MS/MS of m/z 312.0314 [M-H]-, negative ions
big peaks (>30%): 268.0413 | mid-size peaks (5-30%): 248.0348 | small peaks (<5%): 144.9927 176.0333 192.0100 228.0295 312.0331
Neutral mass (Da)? 313.0384. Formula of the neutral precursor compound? C14H10F3NO2S. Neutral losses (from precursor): CO2 (carbon dioxide) to 268.0413. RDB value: 9. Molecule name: 2-{[2-amino-4-(trifluoromethyl)phenyl]sulfanyl}benzoic acid. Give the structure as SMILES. Nc1cc(C(F)(F)F)ccc1Sc1ccccc1C(=O)O. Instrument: Orbitrap ID-X. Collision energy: NCE 30%.
